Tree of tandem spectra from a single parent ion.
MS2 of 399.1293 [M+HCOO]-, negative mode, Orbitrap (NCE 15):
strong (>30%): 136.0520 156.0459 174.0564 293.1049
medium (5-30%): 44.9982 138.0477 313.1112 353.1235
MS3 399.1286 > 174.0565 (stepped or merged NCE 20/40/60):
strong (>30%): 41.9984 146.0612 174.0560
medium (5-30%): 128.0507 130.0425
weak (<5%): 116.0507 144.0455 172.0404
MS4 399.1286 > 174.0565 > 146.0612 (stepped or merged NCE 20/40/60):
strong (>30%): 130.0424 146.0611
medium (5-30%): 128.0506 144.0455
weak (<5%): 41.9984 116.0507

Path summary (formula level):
C17H18F3N4O4- -(C7H10F3N3O2)-> C10H8NO2- -(CO)-> C9H8NO-
Question: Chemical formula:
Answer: C16H17F3N4O2
Question: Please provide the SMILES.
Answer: O=C(NCc1nccn1CC(F)(F)F)NC1c2ccccc2CC1O
